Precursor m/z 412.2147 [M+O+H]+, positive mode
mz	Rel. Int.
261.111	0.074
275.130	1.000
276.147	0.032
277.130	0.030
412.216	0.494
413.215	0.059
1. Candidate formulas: C22H26FN5O (+0.9 ppm), C15H34N5O3PS (+1.3 ppm), C10H29F3N9O2P (-2.2 ppm), C16H28F3N5O3 (-4.8 ppm); 53 CHNOPSFCl formulas within 10 ppm
2. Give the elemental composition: C22H26FN5O
3. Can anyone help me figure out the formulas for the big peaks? 275.130 C14H16FN4O+
4. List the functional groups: amide; tertiary amine; benzene ring; aryl fluoride
5. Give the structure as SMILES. CC(C)C(CN(C)Cc1ccccc1)NC(=O)c1ccc(-n2cncn2)c(F)c1
6. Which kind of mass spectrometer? Bruker timsTOF Pro 2
7. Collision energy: 20 eV
8. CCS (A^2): 206.2
